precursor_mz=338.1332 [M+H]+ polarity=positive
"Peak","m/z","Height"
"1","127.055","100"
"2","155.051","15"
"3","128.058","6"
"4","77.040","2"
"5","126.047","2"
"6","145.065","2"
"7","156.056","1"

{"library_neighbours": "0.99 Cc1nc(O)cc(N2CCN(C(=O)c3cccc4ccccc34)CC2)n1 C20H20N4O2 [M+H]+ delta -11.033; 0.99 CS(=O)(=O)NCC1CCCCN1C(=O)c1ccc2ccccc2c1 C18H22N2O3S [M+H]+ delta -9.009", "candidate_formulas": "C14H14F3N7 (-1.1 ppm), C19H19N3OS (+3.1 ppm), C16H15N7O2 (-8.3 ppm); 59 CHNOPSFCl formulas within 10 ppm", "formula": "C19H19N3OS", "groups": "amide; secondary amine; benzene ring; piperidine; thiazole", "smiles": "O=C(Nc1nc(C2CCNCC2)cs1)c1cccc2ccccc12", "instrument": "Bruker timsTOF Pro 2", "collision_energy": "60 eV", "ccs": "184.5"}
